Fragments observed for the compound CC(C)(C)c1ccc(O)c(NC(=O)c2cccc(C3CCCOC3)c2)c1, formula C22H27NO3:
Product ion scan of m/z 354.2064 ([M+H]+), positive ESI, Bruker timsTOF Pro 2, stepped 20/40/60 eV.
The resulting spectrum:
189.092 100 C12H13O2+
354.207 29 C22H28NO3+
298.144 13 C18H20NO3+
91.055 9 C7H7+
145.102 6 C11H13+
128.062 5 C10H8+
117.070 5 C9H9+
105.070 5 C8H9+
119.049 4 C8H7O+
115.055 3 C9H7+
171.081 3 C12H11O+
143.086 2 C11H11+
